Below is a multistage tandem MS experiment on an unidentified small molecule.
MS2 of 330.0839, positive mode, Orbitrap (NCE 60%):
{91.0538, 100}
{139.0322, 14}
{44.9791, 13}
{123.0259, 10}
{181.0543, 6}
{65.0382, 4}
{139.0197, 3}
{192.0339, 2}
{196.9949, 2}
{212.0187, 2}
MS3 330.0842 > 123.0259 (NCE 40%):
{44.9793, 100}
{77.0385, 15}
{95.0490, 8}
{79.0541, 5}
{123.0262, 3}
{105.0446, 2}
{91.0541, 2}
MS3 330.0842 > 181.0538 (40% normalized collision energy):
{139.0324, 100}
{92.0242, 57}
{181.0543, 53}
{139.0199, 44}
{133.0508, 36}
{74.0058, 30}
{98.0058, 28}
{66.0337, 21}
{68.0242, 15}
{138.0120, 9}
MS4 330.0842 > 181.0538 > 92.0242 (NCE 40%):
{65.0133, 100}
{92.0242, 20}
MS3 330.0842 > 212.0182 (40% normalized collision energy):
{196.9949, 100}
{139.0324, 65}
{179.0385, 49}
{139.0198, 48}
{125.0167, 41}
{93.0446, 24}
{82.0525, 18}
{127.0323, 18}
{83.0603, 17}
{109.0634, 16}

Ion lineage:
C15H16N5S2+ -(C8H9N5S)-> C7H7S+
ADDUCT: [M+H]+
FORMULA: C15H15N5S2
NAME: 4-[3-(benzylsulfanyl)-1H-1,2,4-triazol-1-yl]-6-methyl-2-(methylsulfanyl)pyrimidine
SMILES: CSc1nc(C)cc(-n2cnc(SCc3ccccc3)n2)n1
